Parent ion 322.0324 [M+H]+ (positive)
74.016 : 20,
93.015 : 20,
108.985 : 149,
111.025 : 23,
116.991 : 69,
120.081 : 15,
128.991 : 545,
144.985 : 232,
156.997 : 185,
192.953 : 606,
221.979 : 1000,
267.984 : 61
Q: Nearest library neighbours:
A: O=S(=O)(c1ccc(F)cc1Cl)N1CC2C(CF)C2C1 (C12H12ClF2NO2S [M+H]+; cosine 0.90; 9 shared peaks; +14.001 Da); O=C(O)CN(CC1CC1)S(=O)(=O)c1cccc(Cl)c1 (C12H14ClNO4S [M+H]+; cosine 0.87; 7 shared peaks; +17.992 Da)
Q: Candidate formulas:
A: C21H7NOS (+0.9 ppm), C12H13ClFNO4S (+4.2 ppm), C13H11F4NS2 (-5.5 ppm), C8H15ClF2N3O2PS (-8.7 ppm); 86 CHNOPSFCl formulas within 10 ppm
Q: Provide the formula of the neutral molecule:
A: C12H13ClFNO4S
Q: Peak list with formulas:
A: 267.984 C8H8ClFNO4S+, 221.979 C7H6ClFNO2S+, 192.953 C6H3ClFO2S+, 128.991 C6H3ClF+
Q: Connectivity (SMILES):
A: C(C(=O)O)N(C1CCC1)S(=O)(=O)c1ccc(F)cc1Cl
Q: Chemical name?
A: 2-(N-cyclobutyl-2-chloro-4-fluorobenzenesulfonamido)acetic acid
Q: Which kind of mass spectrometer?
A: Bruker timsTOF Pro 2
Q: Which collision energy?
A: 20/40/60 eV combined
